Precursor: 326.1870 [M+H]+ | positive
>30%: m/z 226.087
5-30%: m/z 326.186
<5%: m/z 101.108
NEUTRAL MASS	325.1790
CANDIDATE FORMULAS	C16H24FN3O3 (-1.4 ppm), C19H23N3O2 (+2.1 ppm), C16H27N3O2S (-8.2 ppm); 27 CHNOPSFCl formulas within 10 ppm
FORMULA	C19H23N3O2
SMILES	COc1ccc(Nc2ccccc2C(=O)N(C)C2CCNC2)cc1
INSTRUMENT	Bruker timsTOF Pro 2
COLLISION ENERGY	20 eV
CCS	175.0
